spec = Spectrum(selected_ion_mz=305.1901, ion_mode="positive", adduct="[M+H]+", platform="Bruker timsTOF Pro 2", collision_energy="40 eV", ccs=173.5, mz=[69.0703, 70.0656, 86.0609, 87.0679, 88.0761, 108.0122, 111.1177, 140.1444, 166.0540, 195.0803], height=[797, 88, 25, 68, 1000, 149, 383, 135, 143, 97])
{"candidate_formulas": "C14H28N2O3S (+2.5 ppm), C19H25FO2 (-3.4 ppm), C16H26F2O3 (-7.2 ppm); 14 CHNOPSFCl formulas within 10 ppm", "formula": "C14H28N2O3S", "smiles": "CC1CCCC(NCCS(=O)(=O)N2CCOCC2)C1C"}
